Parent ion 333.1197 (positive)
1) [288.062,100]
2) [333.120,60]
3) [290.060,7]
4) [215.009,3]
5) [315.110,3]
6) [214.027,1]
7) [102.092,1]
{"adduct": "[M+H]+", "neutral_mass": "332.1119", "candidate_formulas": "C8H22ClN6O4P (-1.3 ppm), C16H20N4S2 (-1.6 ppm), C13H18F2N4O2S (+1.7 ppm); 76 CHNOPSFCl formulas within 10 ppm", "formula": "C13H18F2N4O2S", "neutral_losses": "C2H7N (dimethylamine or ethylamine) to 288.062", "groups": "amide; alcohol; tertiary amine; thiophene; pyrazole", "smiles": "CN(C)CC(CO)NC(=O)c1cc2c(C(F)F)nn(C)c2s1", "instrument": "Bruker timsTOF Pro 2", "collision_energy": "20 eV", "ccs": "179.9"}
